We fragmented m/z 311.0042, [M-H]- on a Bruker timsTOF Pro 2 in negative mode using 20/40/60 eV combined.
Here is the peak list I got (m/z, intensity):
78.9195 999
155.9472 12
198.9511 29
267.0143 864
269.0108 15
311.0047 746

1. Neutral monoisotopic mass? 312.0110
2. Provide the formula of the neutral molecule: C12H13BrN2O3
3. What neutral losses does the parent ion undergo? CO2 (carbon dioxide) to 267.0143
4. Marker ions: 78.9195 = bromide
5. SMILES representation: C1CN(C(=O)c2ccc(Br)cn2)CC1(C)C(=O)O
